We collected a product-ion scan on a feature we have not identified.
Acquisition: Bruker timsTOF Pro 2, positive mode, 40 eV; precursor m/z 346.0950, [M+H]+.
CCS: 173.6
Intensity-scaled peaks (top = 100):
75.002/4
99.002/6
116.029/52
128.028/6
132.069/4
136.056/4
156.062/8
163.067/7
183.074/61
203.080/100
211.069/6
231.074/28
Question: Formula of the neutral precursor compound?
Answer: C13H14F3N5OS
Question: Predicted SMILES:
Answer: n1nc(NC(=O)Cn2nc(C(F)(F)F)c3c2CCCC3)sc1C
Question: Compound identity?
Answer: N-(5-methyl-1,3,4-thiadiazol-2-yl)-2-[3-(trifluoromethyl)-4,5,6,7-tetrahydro-1H-indazol-1-yl]acetamide
